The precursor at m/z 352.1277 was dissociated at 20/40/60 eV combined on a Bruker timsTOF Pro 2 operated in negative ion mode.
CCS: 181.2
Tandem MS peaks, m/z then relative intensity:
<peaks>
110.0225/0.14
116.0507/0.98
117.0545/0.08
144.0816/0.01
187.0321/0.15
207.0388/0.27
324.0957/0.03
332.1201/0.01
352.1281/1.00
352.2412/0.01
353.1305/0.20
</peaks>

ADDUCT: [M-H]-
FORMULA: C17H18F3N3O2
SMILES: CCn1c(C(=O)NC2CCN(CC(F)(F)F)C2=O)cc2ccccc21
